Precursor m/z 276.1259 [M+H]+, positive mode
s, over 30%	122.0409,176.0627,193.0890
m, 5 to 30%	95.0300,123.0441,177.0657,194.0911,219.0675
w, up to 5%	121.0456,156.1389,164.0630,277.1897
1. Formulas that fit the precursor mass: C13H14FN5O (+1.4 ppm), C13H22FNS2 (+3.1 ppm), C8H17N7O2S (+7.9 ppm); 19 CHNOPSFCl formulas within 10 ppm
2. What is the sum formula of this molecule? C13H14FN5O
3. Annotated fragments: 219.0675 C10H8FN4O+; 193.0890 C9H10FN4+; 176.0627 C9H7FN3+; 95.0300 C6H4F+
4. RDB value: 9
5. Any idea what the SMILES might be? [nH]1nc(-c2ccc(F)cc2)nc1CNC(=O)NC1CC1
6. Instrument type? Bruker timsTOF Pro 2
7. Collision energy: 20/40/60 eV combined
8. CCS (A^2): 164.2
